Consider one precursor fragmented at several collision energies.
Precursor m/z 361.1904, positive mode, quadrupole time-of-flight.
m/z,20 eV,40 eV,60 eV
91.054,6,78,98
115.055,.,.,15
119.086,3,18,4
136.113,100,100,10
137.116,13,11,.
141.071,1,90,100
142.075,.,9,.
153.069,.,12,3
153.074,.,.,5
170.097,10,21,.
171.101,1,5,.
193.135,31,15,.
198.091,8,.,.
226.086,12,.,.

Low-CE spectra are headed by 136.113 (C9H14N+); high-CE spectra are headed by 141.071 (C11H9+).
Which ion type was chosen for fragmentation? [M+H]+. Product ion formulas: 226.086 C14H12NO2+; 193.135 C11H17N2O+; 170.097 C12H12N+; 153.069 C12H9+; 141.071 C11H9+; 136.113 C9H14N+; 119.086 C9H11+; 115.055 C9H7+. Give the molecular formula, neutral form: C23H24N2O2. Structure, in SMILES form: N(CC(=O)NCCCc1ccccc1)C(=O)Cc1cccc2ccccc12. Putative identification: 2-[2-(naphthalen-1-yl)acetamido]-N-(3-phenylpropyl)acetamide.
